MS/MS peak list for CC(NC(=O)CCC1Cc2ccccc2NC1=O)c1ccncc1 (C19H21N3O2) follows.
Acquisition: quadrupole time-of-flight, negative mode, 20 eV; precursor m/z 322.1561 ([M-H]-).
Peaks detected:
Major [30-100%]:
322.1568 [C19H20N3O2-]
Moderate [5-30%]:
146.0608 [C9H8NO-] / 163.0885 [C9H11N2O-] / 175.0877 [C10H11N2O-] / 158.0609 [C10H8NO-]
CCS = 180.8
